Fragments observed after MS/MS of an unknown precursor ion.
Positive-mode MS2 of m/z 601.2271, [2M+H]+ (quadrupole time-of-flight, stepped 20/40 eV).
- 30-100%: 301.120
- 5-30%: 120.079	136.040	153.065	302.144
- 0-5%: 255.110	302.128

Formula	C16H16N2O4
Smiles	c1(=O)ccc(C(=O)NC(C)(C(=O)O)c2ccccc2)cn1C
Name	2-[(1-methyl-6-oxo-1,6-dihydropyridin-3-yl)formamido]-2-phenylpropanoic acid
